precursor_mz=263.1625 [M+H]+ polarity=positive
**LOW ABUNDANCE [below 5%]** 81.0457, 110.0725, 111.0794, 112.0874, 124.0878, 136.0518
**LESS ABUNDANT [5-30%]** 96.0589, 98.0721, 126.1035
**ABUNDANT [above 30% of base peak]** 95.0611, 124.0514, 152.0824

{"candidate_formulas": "C9H19FN6O2 (-0.5 ppm), C12H18N6O (+3.9 ppm), C16H22O3 (-6.4 ppm), C7H18F4N6 (+8.8 ppm); 12 CHNOPSFCl formulas within 10 ppm", "formula": "C12H18N6O", "fragments": "152.0824 C7H10N3O+, 126.1035 C6H12N3+, 124.0514 C5H6N3O+, 98.0721 C4H8N3+, 95.0611 C5H7N2+", "smiles": "CCc1cc(NC(=O)NCCc2cn[nH]c2)nn1C", "instrument": "Bruker timsTOF Pro 2", "collision_energy": "40 eV"}
